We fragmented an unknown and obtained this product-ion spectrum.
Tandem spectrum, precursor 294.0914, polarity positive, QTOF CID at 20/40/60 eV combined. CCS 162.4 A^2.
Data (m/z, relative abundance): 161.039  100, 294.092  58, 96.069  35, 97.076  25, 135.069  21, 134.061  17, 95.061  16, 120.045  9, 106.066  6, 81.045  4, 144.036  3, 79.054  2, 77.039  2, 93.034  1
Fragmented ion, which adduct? [M+H]+. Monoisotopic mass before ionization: 293.0834. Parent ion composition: C13H16N3O3S+. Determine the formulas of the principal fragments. 135.069 C8H9NO+, 134.061 C8H8NO+, 97.076 C5H9N2+, 96.069 C5H8N2+, 95.061 C5H7N2+. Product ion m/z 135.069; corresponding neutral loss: C5H7N2O2S. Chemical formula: C13H15N3O3S. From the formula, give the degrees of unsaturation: 8. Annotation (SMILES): n1(C)cc(S(=O)(=O)N2CCOc3ccccc32)c(C)n1.
